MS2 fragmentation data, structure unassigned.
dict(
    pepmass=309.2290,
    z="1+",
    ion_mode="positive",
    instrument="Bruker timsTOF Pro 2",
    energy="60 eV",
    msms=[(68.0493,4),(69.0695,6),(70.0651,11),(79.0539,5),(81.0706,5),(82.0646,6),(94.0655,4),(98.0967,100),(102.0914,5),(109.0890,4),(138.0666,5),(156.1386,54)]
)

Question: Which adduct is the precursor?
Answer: [M+H]+
Question: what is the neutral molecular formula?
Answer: C16H28N4O2
Question: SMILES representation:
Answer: n1ccnc(N(C)CC2CCN(CC(C)O)CC2)c1OCC
Question: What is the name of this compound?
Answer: 1-(4-{[(3-ethoxypyrazin-2-yl)(methyl)amino]methyl}piperidin-1-yl)propan-2-ol
